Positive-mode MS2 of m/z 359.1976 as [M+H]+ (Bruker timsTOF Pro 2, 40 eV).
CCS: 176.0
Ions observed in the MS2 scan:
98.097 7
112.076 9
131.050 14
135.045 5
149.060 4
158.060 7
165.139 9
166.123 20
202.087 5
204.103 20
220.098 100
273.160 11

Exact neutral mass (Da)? 358.1893. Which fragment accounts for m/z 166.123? C10H16NO+. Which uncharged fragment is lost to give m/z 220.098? C8H13NO. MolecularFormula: C20H26N2O4. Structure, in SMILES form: CC1(C)CN(C(=O)C2CC2)CCN1C(=O)CCc1ccc(C(=O)O)cc1.
